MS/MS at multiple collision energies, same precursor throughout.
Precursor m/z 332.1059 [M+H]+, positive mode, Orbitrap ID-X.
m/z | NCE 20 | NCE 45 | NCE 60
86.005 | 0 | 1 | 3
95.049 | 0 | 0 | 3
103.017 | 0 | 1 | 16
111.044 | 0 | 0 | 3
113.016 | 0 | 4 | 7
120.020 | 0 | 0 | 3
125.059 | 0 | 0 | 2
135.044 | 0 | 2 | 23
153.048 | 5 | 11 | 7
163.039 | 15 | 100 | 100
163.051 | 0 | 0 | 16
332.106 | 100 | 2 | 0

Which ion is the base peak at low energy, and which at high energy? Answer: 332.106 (C16H18N3O3S+) and 163.039 (C9H7O3+), respectively.
FRAGMENTS: 163.039 C9H7O3+, 153.048 C7H9N2S+, 135.044 C8H7O2+, 103.017 C7H3O+
FORMULA: C16H17N3O3S
SMILES: COC(=O)c1ccc(C(=O)NC2CCN(c3nccs3)C2)cc1
